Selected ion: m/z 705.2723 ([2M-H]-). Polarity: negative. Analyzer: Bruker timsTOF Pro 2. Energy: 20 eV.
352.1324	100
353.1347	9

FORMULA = C18H24ClNO4
FRAGMENTS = 352.1324 C18H23ClNO4-
